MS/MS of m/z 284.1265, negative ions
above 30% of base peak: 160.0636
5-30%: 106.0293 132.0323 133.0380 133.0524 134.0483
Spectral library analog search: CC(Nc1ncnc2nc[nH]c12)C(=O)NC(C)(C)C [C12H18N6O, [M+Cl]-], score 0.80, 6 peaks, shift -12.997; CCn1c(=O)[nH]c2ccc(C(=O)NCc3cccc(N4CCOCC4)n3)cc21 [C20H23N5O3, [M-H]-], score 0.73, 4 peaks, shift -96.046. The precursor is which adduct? [M-H]-. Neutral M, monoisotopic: 285.1338. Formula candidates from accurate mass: C13H15N7O (-0.1 ppm), C15H24ClNS (+6.9 ppm), C17H19NO3 (-9.5 ppm); 25 CHNOPSFCl formulas within 10 ppm. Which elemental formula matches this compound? C13H15N7O. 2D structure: Cn1cccc1C(=O)NCCNc1ncc2[nH]ncc2n1. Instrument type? Bruker timsTOF Pro 2. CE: 40 eV. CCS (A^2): 180.2.
